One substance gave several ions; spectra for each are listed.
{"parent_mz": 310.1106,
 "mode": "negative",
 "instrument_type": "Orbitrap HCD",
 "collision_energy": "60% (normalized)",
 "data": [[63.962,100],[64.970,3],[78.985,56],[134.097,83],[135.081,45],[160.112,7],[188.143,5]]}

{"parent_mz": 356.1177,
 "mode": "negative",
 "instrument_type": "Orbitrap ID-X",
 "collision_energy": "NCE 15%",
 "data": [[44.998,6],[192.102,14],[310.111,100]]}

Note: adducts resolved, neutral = 311.1179 from 310.1106 as [M-H]-, 311.1195 from 356.1177 as [M+HCOO]-.
- MolecularFormula: C15H21NO4S
- Which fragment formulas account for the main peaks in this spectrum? from the [M+HCOO]- precursor, 310.111 C15H20NO4S-, 192.102 C11H14NO2-
- What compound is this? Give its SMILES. CC(C)c1ccc(OCC(=O)NC2CCS(=O)(=O)C2)cc1
